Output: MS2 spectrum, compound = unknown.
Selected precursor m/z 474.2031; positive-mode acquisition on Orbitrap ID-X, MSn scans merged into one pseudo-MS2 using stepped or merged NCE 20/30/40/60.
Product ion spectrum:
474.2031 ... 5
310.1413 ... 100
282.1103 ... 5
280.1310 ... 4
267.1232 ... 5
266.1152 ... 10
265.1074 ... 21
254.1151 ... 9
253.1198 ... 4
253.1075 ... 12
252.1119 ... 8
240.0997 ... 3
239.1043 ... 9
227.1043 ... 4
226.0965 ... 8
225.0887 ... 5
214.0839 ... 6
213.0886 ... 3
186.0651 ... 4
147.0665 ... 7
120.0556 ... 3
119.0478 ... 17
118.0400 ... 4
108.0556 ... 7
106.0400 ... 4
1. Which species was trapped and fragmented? [M+H]+
2. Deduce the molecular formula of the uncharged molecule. C20H27N9O3S
3. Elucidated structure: CS(=O)(=O)N1CCN(Cc2cn3cc(-c4cnc(N)nc4)nc(N4CCOCC4)c3n2)CC1
